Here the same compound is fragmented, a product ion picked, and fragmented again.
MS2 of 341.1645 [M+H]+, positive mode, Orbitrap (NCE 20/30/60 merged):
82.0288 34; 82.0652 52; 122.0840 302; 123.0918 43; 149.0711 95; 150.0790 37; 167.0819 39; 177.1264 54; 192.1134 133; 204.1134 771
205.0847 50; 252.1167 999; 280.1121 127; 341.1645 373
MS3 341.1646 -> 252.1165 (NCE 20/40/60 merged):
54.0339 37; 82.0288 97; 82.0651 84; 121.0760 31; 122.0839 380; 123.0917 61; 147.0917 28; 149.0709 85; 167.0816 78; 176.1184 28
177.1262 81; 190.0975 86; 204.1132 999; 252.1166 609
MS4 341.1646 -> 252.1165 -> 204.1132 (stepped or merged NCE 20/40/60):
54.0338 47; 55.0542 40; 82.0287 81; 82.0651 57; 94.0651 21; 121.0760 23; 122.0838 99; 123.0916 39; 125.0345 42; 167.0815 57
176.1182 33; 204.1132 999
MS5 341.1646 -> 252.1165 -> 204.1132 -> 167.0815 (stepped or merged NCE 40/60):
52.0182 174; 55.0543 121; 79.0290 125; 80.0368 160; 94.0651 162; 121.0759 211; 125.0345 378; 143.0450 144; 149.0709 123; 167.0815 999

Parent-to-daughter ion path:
C15H25N4O3S+ -(C3H7NO2)-> C12H18N3OS+ -(CH4S)-> C11H14N3O+
{"formula": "C15H24N4O3S", "smiles": "CON(C)C(=O)C(CCSC)NC(=O)c1cnc2n1CCCC2"}
